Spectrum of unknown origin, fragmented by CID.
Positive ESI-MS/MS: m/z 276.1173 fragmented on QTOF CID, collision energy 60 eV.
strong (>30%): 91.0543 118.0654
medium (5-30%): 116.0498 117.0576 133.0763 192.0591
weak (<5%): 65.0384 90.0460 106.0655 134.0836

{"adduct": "[M+H]+", "formula": "C14H17N3OS", "groups": "thioether; benzene ring", "smiles": "Cc1ccc(-c2nnc(SCC3CCCO3)[nH]2)cc1"}
